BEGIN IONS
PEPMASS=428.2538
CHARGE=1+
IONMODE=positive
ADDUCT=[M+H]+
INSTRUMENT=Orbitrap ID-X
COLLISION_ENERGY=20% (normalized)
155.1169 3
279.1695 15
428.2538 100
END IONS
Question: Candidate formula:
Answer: C24H33N3O4
Question: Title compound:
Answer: ranolazine
Question: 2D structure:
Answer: COc1ccccc1OCC(O)CN1CCN(CC(=O)Nc2c(C)cccc2C)CC1
